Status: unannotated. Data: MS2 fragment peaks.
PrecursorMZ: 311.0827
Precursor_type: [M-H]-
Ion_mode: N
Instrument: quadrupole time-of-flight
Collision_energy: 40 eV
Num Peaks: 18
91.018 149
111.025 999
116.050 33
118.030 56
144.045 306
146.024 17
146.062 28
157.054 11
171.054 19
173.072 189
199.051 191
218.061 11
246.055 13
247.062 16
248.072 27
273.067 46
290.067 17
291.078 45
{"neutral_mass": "312.0910", "precursor_ion": "C17H12FN2O3-", "fragments": "199.051 C11H7N2O2-; 173.072 C10H9N2O-; 144.045 C9H6NO-; 118.030 C7H4NO-; 91.018 C6H3O-", "formula": "C17H13FN2O3", "smiles": "O=C(NCc1cc(=O)[nH]c2ccccc12)c1c(O)cccc1F"}
